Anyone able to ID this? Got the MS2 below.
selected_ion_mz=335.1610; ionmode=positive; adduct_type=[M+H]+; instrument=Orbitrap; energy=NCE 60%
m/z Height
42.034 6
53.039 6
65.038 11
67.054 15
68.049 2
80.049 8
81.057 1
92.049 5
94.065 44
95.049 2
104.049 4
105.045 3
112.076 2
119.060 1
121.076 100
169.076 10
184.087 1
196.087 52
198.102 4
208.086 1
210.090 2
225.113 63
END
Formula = C18H18N6O
Groups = aniline nitrogen, pyridine, pyrimidine
Smiles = c12c(nc(-c3cccnc3)nc1NCc1nc(C3CC3)no1)CCC2
